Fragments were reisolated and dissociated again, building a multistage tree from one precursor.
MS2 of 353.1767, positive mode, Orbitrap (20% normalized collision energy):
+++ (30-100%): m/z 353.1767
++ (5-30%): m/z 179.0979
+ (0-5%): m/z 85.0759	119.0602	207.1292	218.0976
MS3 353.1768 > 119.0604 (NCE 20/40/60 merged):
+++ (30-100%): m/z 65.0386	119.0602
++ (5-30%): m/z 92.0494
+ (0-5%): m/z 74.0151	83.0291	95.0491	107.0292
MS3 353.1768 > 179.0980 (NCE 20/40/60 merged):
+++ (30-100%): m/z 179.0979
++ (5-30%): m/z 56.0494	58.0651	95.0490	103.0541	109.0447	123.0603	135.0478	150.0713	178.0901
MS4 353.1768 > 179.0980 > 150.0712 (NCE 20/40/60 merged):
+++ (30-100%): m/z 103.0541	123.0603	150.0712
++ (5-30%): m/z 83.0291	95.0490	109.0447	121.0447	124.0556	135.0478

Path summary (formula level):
C20H22FN4O+ -(C13H15FN2O)-> C7H7N2+
C20H22FN4O+ -(C10H10N2O)-> C10H12FN2+ -(CH3N)-> C9H9FN+
{"adduct": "[M+H]+", "formula": "C20H21FN4O", "smiles": "CC(C(=O)N1CCNC(c2cccc(F)c2)C1)n1cnc2ccccc21"}
